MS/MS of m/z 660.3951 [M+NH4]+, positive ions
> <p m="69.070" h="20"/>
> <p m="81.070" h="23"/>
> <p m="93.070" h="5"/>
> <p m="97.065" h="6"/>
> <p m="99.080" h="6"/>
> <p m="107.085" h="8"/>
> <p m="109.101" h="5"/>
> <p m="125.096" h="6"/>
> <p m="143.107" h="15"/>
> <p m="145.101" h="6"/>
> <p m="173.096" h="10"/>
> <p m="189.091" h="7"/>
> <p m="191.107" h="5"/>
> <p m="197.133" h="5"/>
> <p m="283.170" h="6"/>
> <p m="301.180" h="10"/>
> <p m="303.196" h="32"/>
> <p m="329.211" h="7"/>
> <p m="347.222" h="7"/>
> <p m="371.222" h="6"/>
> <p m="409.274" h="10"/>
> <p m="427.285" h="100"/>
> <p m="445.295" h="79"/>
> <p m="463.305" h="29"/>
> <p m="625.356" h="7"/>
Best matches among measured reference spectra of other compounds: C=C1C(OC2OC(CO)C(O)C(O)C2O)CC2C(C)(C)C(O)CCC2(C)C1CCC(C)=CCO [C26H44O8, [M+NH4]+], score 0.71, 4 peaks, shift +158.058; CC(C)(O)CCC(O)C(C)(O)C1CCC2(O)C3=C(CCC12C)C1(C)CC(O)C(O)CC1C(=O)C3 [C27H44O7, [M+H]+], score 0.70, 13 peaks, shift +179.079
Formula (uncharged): C33H54O12
Metabolite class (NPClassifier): Terpenoids; Steroids
Compound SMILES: CC(C)(CCC(O)C(C)(O)C1CCC2(O)C3=CC(=O)C4CC(O)C(O)CC4(C)C3CCC12C)OC1OC(CO)C(O)C(O)C1O
Which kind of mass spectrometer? Orbitrap ID-X
Energy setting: merged NCE 15/20/60
